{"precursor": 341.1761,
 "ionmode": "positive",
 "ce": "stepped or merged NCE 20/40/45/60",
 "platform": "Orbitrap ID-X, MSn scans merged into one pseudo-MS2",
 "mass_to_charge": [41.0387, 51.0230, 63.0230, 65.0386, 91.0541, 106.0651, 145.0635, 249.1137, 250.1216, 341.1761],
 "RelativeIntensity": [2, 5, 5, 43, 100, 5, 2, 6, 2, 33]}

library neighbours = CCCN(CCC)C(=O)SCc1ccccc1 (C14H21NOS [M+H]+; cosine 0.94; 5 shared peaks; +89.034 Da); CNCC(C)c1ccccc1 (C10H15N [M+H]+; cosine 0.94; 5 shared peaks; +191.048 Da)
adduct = [M+H]+
formula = C22H20N4
class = Benzodiazines
smiles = c1ccc(CNc2nc(NCc3ccccc3)c3ccccc3n2)cc1
name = DBeQ
